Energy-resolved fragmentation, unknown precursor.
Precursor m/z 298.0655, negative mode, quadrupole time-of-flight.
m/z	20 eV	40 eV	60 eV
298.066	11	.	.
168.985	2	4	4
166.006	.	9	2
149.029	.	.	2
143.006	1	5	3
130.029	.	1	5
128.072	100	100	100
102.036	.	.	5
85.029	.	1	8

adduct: [M-H]-
fragments: 128.072 C6H10NO2-
formula: C14H15ClFNO3
smiles: CC1(C(=O)O)CCN(C(=O)Cc2c(F)cccc2Cl)C1
name: 1-[2-(2-chloro-6-fluorophenyl)acetyl]-3-methylpyrrolidine-3-carboxylic acid
